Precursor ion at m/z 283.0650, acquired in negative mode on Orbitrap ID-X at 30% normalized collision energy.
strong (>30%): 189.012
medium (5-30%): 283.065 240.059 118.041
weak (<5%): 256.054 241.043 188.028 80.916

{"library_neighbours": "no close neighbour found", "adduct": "[M-H]-", "neutral_mass": "284.0732", "candidate_formulas": "C9H12F4N4S (+1.4 ppm), C14H12N4OS (-3.2 ppm), C14H18ClO2P (-3.6 ppm), C15H18Cl2O (-4.2 ppm); 19 CHNOPSFCl formulas within 5 ppm", "formula": "C14H12N4OS", "fragments": "240.059 C13H10N3S-, 189.012 C9H5N2OS-", "rdbe": "11", "groups": "benzene ring, pyridine, pyrimidine", "smiles": "Cc1ccc2[nH]c(N)nc(=O)c2c1Sc1ccncc1", "name": "Nolatrexed"}
